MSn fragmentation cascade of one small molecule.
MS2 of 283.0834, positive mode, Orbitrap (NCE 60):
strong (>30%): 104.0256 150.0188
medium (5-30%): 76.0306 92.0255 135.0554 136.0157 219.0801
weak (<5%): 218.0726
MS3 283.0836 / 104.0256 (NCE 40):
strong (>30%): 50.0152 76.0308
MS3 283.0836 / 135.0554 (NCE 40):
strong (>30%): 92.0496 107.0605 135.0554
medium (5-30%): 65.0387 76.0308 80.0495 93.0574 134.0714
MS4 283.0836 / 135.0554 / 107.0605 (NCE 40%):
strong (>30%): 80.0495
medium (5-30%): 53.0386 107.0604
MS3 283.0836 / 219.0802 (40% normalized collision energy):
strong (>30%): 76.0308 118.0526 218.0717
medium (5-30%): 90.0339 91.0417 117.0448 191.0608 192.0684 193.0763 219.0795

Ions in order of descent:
C14H11N4O3+, minus C7H7N4O2 gives C7H4O+
C14H11N4O3+, minus H2NO3 gives C14H9N3+
Identify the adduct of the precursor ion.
[M+H]+
Based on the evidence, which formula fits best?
C14H10N4O3
What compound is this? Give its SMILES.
O=C(Nc1nc2ccccc2[nH]1)c1cccc([N+](=O)[O-])c1
